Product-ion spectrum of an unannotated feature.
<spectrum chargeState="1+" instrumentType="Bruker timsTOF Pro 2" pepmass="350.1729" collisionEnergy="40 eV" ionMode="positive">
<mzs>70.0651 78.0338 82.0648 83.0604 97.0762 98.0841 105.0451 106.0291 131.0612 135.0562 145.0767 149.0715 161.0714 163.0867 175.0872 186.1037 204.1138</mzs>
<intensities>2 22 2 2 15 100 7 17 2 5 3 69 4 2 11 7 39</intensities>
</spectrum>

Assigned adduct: [M+H]+. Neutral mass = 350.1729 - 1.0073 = 349.1656 Da.
10 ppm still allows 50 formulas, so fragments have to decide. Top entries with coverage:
C18H19N7O +1.5 ppm, 100%
C15H20FN7O2 -1.8 ppm, 100%
C16H24N5O2P -3.3 ppm, 100%
C17H24ClN5O -3.8 ppm, 100%
C17H23N3O5 +5.3 ppm, 100%
C18H19N7O and C17H23N3O5 tie on the fragments. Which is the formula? C18H19N7O (+1.5 ppm, RDBE 13).
The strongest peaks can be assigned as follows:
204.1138 C11H14N3O+, loss of C7H6N4
149.0715 C8H9N2O+, loss of C10H11N5
106.0291 C6H4NO+, loss of C12H16N6
98.0841 C5H10N2+, loss of C13H10N5O
78.0338 C5H4N+, loss of C13H16N6O
Assign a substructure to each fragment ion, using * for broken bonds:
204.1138 *CN1CCN(C(=O)c2ccccn2)CC1
106.0291 *C(=O)c1ccccn1
98.0841 *CN1CCN(*)CC1
78.0338 *c1ccccn1
This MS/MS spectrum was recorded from C1CN(C(=O)c2ccccn2)CCN1Cc1nnnn1-c1ccccc1, which has the formula C18H19N7O.
